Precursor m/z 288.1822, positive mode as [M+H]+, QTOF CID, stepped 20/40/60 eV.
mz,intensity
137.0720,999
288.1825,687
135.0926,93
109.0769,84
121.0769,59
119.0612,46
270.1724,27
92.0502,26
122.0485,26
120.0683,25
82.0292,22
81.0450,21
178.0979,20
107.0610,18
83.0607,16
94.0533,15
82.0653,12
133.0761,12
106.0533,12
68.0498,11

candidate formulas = C15H21N5O (+1.1 ppm), C14H25NO5 (+5.7 ppm), C9H23F2N5O3 (-6.9 ppm); 9 CHNOPSFCl formulas within 10 ppm
formula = C15H21N5O
fragments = 137.0720 C7H9N2O+; 135.0926 C8H11N2+; 109.0769 C6H9N2+
rdbe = 8
groups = amide, imidazole, pyrazole
smiles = n1ccn2c1CC(CNC(=O)c1cn(C)nc1CC)CC2
